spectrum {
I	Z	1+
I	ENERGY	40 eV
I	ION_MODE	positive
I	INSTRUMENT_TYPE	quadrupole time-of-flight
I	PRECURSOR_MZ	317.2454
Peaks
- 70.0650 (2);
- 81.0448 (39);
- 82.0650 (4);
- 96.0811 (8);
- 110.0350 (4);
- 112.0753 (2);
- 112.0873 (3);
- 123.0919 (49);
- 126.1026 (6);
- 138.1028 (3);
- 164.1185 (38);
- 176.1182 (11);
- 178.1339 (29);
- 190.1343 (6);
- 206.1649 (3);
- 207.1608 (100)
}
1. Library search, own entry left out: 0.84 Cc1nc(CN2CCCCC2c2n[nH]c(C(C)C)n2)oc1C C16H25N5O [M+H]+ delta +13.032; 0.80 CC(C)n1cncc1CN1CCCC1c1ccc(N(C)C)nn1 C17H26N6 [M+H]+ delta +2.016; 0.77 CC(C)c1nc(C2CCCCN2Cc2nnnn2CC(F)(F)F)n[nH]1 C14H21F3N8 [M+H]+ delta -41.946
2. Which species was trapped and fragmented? [M+H]+
3. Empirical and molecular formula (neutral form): C17H28N6
4. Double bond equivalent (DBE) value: 7
5. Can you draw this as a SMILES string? CC(C)c1nc(C2CCCCN2Cc2nccn2C(C)C)n[nH]1
